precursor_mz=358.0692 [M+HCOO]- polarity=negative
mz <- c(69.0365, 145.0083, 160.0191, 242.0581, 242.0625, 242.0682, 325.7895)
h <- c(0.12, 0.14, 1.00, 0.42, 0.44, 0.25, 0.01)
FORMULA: C10H14F3N3O3S
SMILES: C1CC(O)(C(F)(F)F)CCN1S(=O)(=O)c1ccnn1C
INSTRUMENT: Bruker timsTOF Pro 2
COLLISION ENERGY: 40 eV
CCS: 165.8
